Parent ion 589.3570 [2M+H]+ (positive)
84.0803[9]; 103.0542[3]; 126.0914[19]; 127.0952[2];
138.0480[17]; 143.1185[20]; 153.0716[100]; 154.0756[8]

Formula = C16H23FN2O2
Precursor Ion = C32H47F2N4O4+
Fragments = 153.0716 C9H10FO+, 143.1185 C7H15N2O+, 126.0914 C7H12NO+, 84.0803 C5H10N+
Diagnostic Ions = 84.0803 = tetrahydropyridinium (piperidine type)
Smiles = COc1ccc(F)cc1C(C)NC1CCN(C(C)=O)CC1
Instrument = Bruker timsTOF Pro 2
Collision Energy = 60 eV
Ccs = 243.1
